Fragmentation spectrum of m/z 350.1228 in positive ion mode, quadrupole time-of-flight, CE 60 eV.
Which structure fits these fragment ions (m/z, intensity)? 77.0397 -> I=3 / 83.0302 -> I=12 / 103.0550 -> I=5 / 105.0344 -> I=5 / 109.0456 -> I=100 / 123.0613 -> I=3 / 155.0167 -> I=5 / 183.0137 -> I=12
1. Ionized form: [M+H]+
2. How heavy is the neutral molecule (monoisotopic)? 349.1148
3. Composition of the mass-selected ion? C18H21FNO3S+
4. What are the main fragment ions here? 155.0167 C7H7O2S+; 109.0456 C7H6F+
5. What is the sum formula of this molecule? C18H20FNO3S
6. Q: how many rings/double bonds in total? 9
7. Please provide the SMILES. CC(C)(CNC(=O)c1cccc(S(C)(=O)=O)c1)c1ccccc1F
